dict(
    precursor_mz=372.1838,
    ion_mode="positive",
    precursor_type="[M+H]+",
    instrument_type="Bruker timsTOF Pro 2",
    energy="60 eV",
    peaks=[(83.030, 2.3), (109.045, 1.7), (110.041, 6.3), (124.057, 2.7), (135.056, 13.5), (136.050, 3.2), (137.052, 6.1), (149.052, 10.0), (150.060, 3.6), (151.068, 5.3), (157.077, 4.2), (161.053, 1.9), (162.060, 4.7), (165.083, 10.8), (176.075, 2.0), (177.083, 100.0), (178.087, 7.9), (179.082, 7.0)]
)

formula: C19H22FN5O2
fragments: 177.083 C10H10FN2+, 165.083 C9H10FN2+, 149.052 C8H6FN2+
smiles: CC1Cc2c(C(=O)NCCc3nc4c(F)cccc4n3C)n[nH]c2C(C)O1
